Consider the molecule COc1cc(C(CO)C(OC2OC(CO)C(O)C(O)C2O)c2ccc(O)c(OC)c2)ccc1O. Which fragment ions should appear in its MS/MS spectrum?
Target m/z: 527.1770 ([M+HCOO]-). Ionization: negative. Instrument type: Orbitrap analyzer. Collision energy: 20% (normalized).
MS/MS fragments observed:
Major [over 30%]:
89.0244 [C3H5O3-]; 179.0560 [C6H11O6-]; 271.0966 [C16H15O4-]
Moderate [5 to 30%]:
59.0138 [C2H3O2-]; 71.0138 [C3H3O2-]; 113.0245 [C5H5O3-]; 119.0351 [C4H7O4-]; 161.0456 [C6H9O5-]
